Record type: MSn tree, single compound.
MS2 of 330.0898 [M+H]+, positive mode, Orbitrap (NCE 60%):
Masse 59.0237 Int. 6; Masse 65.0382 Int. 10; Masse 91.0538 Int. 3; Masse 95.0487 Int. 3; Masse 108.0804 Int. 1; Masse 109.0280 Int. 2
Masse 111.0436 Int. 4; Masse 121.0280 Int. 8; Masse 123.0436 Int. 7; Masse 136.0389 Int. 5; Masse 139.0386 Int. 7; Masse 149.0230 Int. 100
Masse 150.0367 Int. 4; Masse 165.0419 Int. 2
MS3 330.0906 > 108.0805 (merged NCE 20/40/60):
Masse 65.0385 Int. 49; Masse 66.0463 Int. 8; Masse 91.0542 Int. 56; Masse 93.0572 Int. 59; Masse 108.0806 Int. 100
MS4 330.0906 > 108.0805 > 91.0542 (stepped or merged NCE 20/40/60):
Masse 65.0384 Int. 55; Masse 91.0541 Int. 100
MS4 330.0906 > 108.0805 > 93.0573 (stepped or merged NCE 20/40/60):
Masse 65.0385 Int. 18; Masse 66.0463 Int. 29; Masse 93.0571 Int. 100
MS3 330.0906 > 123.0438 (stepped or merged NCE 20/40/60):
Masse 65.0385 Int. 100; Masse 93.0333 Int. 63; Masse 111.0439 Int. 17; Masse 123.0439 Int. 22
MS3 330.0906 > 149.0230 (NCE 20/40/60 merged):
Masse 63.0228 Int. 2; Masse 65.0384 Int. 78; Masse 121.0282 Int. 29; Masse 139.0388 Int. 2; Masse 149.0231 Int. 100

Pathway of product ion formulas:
C16H16N3O3S+ -(C9H6N2O3S)-> C7H10N+ -(H3N)-> C7H7+
C16H16N3O3S+ -(C9H6N2O3S)-> C7H10N+ -(CH3)-> C6H7N+
C16H16N3O3S+ -(C9H9N3OS)-> C7H7O2+
C16H16N3O3S+ -(C8H11N3S)-> C8H5O3+
1. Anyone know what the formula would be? C16H15N3O3S
2. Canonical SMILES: Cc1cccc(NC(=S)NNC(=O)c2ccc3c(c2)OCO3)c1
